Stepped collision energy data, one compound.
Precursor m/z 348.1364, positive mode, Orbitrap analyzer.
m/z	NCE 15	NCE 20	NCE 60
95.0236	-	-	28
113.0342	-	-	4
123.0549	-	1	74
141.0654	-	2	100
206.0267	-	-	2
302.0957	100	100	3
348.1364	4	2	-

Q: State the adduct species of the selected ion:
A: [M+H]+
Q: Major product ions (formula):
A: 302.0957 C15H16N3O2S+, 123.0549 C6H7N2O+, 95.0236 C4H3N2O+
Q: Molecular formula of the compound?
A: C17H21N3O3S
Q: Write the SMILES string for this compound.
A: CCOC(=O)c1c(NC(=O)c2ccn(CC)n2)sc2c1CCCC2
Q: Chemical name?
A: ethyl 2-{[(1-ethyl-1H-pyrazol-3-yl)carbonyl]amino}-4,5,6,7-tetrahydro-1-benzothiophene-3-carboxylate
